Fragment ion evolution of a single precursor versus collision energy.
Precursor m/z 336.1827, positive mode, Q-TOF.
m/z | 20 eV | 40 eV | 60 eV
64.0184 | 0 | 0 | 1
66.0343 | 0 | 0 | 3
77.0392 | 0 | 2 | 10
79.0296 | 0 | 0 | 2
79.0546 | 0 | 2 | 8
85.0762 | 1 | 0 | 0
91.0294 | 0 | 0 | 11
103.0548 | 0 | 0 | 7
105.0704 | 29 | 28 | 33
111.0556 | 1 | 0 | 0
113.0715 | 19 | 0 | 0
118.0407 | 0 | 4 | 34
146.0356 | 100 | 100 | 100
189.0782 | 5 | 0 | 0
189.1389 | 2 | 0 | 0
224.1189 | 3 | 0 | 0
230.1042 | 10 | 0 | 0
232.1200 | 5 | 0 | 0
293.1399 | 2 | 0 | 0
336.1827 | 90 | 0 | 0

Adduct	[M+H]+
Fragments	146.0356 C7H4N3O+, 118.0407 C6H4N3+, 113.0715 C5H9N2O+, 105.0704 C8H9+, 91.0294 C5H3N2+
Formula	C19H21N5O
Name	1-[(2-methylphenyl)methyl]-4-{pyrazolo[1,5-a]pyrimidine-3-carbonyl}piperazine
Smiles	C(=O)(c1cnn2cccnc12)N1CCN(Cc2ccccc2C)CC1
